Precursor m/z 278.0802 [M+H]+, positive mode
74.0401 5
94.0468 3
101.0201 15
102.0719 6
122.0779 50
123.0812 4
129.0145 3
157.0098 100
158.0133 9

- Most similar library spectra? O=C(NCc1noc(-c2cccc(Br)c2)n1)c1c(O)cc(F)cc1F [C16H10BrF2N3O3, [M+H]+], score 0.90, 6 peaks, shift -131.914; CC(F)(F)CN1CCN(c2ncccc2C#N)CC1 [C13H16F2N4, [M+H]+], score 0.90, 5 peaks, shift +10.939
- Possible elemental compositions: C11H12N5O2P (+0.2 ppm), C12H11F4NO2 (+1.2 ppm), C17H11NO3 (-3.5 ppm), C9H12FN3O6 (+6.9 ppm); 37 CHNOPSFCl formulas within 10 ppm
- Give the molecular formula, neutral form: C12H11F4NO2
- Which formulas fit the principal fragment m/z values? 157.0098 C7H3F2O2+, 122.0779 C5H10F2N+, 102.0719 C5H9FN+, 101.0201 C5H3F2+, 74.0401 C3H5FN+
- Connectivity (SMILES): O=C(c1c(O)cc(F)cc1F)N(CC(F)F)C1CC1
- Instrument: Bruker timsTOF Pro 2
- Energy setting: 40 eV
- CCS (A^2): 149.5
